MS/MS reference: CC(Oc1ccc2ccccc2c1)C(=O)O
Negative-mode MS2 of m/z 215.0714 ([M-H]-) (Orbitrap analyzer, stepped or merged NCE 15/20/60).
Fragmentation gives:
71.013 / 54 C3H3O2-; 115.055 / 105 C9H7-; 143.050 / 999 C10H7O-; 215.071 / 54 C13H11O3-
